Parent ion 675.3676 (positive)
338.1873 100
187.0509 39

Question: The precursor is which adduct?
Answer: [2M+H]+
Question: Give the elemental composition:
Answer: C20H23N3O2
Question: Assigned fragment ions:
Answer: 338.1873 C20H24N3O2+, 187.0509 C10H7N2O2+
Question: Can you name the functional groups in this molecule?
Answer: amide, benzene ring, pyrrolidine, imidazole
Question: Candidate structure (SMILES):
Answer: O=C(c1ccc(-n2cc[nH]c2=O)cc1)N1CC(C2CC2)CC1C1CC1
Question: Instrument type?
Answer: Bruker timsTOF Pro 2
Question: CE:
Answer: 20/40/60 eV combined
Question: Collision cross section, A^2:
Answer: 271.6
